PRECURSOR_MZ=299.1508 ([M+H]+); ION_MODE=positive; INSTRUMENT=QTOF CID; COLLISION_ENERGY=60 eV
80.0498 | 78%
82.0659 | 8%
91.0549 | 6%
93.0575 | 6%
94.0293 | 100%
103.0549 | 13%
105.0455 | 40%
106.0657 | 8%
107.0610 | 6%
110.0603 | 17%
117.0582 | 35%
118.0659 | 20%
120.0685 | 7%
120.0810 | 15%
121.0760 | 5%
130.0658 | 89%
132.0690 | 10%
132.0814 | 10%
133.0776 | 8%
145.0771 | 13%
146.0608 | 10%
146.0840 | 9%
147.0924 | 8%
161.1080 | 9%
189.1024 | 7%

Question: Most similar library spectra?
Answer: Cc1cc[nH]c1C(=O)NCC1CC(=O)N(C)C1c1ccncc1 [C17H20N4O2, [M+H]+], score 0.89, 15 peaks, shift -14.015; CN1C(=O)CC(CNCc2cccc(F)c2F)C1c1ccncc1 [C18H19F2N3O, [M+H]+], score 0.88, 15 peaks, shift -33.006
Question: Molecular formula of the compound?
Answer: C16H18N4O2
Question: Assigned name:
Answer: N-{[(2R,3S)-1-methyl-5-oxo-2-(pyridin-4-yl)pyrrolidin-3-yl]methyl}-1H-pyrrole-2-carboxamide
Question: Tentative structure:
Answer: c1cc(C2C(CNC(=O)c3ccc[nH]3)CC(=O)N2C)ccn1
